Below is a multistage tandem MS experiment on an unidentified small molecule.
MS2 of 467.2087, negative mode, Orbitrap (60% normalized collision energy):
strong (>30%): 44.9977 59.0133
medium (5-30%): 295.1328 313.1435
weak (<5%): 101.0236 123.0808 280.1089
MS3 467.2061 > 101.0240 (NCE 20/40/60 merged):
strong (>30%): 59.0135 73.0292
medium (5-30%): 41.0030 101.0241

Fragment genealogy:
C24H32FO8- -(C20H27FO5)-> C4H5O3-
Adduct	[M+HCOO]-
Formula	C23H31FO6
Class	Pregnane steroids
Smiles	CC(=O)OCC(=O)C1(O)CCC2C3CCC4=CC(=O)CCC4(C)C3(F)C(O)CC21C
Name	Fludrocortisone acetate
